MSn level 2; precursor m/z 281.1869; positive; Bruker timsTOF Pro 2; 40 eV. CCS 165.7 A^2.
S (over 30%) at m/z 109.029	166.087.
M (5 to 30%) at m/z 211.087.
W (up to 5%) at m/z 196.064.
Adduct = [M+H]+
Formula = C15H24N2O3
Fragments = 166.087 C9H12NO2+, 109.029 C6H5O2+
Smiles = c1(C)occc1C(=O)N(C)CCN1CC(C)OC(C)C1
